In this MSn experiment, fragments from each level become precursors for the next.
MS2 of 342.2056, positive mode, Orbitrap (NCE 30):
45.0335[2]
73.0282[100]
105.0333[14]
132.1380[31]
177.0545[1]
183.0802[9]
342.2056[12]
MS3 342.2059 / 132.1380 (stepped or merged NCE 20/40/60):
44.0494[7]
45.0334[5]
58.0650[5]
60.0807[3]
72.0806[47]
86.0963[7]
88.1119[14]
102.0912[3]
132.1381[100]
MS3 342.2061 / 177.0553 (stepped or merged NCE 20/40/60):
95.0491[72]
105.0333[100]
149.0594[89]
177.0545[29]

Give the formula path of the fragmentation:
C21H28NO3+, minus C14H10O2 gives C7H18NO+
C21H28NO3+, minus C11H19N gives C10H9O3+
Adduct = [M]+
Formula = C21H28NO3+
Name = Methylbenactyzium
Smiles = CC[N+](C)(CC)CCOC(=O)C(O)(c1ccccc1)c1ccccc1
